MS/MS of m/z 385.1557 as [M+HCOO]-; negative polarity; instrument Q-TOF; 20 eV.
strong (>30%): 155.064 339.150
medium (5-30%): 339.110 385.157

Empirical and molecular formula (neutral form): C15H24N4O3S. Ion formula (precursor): C16H25N4O5S-. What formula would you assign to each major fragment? 339.150 C15H23N4O3S-; 155.064 C7H11N2S-. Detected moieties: methoxy; urea; carbamate; piperidine; thiazole. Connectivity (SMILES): CCc1nc(C(C)NC(=O)NC2CCN(C(=O)OC)CC2)cs1. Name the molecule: methyl 4-({[1-(2-ethyl-1,3-thiazol-4-yl)ethyl]carbamoyl}amino)piperidine-1-carboxylate.
